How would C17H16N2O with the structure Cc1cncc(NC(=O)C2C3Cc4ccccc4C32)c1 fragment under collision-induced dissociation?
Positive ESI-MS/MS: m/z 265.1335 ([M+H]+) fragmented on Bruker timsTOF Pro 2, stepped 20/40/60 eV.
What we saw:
strong (>30%): 109.0768 [C6H9N2+] 265.1341 [C17H17N2O+]
medium (5-30%): 127.0551 [C10H7+] 128.0630 [C10H8+] 129.0703 [C10H9+] 135.0562 [C7H7N2O+]
weak (<5%): 82.0657 157.0658 [C11H9O+]
Collision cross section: 172.8
